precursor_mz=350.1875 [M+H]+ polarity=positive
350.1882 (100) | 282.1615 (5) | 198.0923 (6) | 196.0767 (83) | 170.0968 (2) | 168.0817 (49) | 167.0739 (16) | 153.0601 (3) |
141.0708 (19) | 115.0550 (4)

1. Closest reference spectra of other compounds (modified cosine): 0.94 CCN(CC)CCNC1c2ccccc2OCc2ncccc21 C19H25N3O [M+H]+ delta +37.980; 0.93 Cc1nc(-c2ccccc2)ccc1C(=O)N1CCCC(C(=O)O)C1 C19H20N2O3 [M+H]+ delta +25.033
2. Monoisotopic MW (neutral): 349.1790
3. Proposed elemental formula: C21H23N3O2
4. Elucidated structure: Cc1nc(-c2ccccc2)ccc1C(=O)N1CCN(C(=O)C2CC2)CC1
5. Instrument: Bruker timsTOF Pro 2
6. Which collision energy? 20/40/60 eV combined
7. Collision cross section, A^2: 190.9
